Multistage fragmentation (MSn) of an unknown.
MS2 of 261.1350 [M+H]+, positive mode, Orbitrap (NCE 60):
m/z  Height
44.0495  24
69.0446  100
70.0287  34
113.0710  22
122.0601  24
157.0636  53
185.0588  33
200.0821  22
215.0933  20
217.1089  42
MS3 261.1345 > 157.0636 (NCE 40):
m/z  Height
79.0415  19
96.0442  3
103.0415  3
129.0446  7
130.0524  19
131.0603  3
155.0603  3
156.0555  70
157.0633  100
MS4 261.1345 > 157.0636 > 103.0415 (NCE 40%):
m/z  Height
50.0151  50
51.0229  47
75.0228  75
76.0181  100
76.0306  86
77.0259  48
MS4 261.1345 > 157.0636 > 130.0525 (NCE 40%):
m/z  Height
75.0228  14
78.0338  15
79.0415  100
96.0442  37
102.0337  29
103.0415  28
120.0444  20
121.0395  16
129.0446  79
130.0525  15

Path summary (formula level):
C13H17N4O2+ -(C4H10NO2)-> C9H7N3+ -(C2H2N2)-> C7H5N+
C13H17N4O2+ -(C4H10NO2)-> C9H7N3+ -(CHN)-> C8H6N2+
1. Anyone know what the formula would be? C13H16N4O2
2. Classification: Aniline and substituted anilines
3. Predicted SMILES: N(CCO)c1ccnc(Nc2ccc(OC)cc2)n1
4. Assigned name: Cardiogenol C
